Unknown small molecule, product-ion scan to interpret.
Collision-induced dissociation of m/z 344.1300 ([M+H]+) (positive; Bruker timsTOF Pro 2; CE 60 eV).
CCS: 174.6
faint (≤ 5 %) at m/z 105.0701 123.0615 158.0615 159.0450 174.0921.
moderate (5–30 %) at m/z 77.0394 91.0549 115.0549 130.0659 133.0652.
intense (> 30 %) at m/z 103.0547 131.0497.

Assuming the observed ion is [M+H]+, M is 344.1300 - 1.0073 = 343.1227 Da.
With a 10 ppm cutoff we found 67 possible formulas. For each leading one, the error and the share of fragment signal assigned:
C12H18FN7O2S +0.2 ppm, 100%
C16H19F2NO5 -1.2 ppm, 100%
C19H18FNO4 +2.1 ppm, 100%
C11H17N7O6 -3.8 ppm, 100%
Fragment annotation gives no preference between C19H18FNO4 and C11H17N7O6; C19H18FNO4 is the formula (+2.1 ppm, RDBE 11).
Fragment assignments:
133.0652 C9H9O+, loss of C10H10FNO3
123.0615 C8H8F+, loss of C11H11NO4
105.0701 C8H9+, loss of C11H10FNO4
103.0547 C8H7+, loss of C11H12FNO4
Bond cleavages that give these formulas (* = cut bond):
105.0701 *CCc1ccccc1*
103.0547 *CCc1ccccc1*
Assigned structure O=C(O)c1ccccc1CCC(=O)N1CCOc2ccc(F)cc2C1; molecular formula C19H18FNO4.
